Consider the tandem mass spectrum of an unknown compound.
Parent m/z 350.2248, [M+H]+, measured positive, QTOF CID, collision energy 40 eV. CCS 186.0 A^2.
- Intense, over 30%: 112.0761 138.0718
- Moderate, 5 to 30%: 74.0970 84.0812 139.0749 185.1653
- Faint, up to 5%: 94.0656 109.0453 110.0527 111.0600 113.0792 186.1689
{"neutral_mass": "349.2166", "precursor_ion": "C19H29FN3O2+", "fragments": "185.1653 C10H21N2O+, 138.0718 C8H9FN+, 112.0761 C6H10NO+, 109.0453 C7H6F+, 84.0812 C5H10N+, 74.0970 C4H12N+", "diagnostic_ions": "109.0453 = fluorobenzyl, 84.0812 = tetrahydropyridinium (piperidine type)", "formula": "C19H28FN3O2", "rdbe": "7", "groups": "amide; aniline nitrogen; benzene ring; piperidine; aryl fluoride", "smiles": "Cc1cc(NCC(=O)N2CCC(C(=O)N(C)C(C)C)CC2)ccc1F"}
